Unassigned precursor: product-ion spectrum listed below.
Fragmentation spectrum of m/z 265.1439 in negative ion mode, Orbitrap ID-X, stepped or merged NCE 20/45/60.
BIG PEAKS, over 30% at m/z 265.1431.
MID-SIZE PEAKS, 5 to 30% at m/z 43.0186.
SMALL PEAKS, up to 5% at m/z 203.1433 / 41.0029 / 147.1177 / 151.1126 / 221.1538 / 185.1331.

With [M-H]- as the ion type, we get M = 265.1439 + 1.0073 = 266.1512.
Accurate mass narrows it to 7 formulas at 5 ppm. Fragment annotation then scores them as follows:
C9H23N4O3P +1.5 ppm, 93%
C13H24F2OS -1.6 ppm, 56%
C15H22O4 -2.4 ppm, 100%
C8H19FN6O3 +3.4 ppm, 68%
C15H22O4 accounts for m/z 185.1331 as C14H17-, something the runner-up C9H23N4O3P cannot do.
We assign C15H22O4, which fits the MS/MS peaks best (-2.4 ppm; RDBE = 5).
With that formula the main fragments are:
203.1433 C14H19O-, loss of CH2O3
147.1177 C11H15-, loss of C4H6O4
43.0186 C2H3O-, loss of C13H18O3
41.0029 C2HO-, loss of C13H20O3
Substructures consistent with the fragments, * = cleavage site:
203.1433 *C(=C)C1CC2(C)C(*)CCC23OC1CC3C
In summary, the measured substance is C=C(C(=O)O)C1CC2(C)C(O)CCC23OC1CC3C, of composition C15H22O4.
Ontology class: Organoheterocyclic compounds > Oxanes
